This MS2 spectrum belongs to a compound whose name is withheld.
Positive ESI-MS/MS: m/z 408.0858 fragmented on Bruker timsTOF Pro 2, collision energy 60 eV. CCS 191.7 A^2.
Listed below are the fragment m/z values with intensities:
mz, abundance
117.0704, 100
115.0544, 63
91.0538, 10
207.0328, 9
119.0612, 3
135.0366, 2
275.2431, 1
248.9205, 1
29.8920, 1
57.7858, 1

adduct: [M+Na]+
formula: C18H18F3NO3S
smiles: S(=O)(=O)(c1cccc(C(F)(F)F)c1)N(CCO)C1CCc2ccccc21
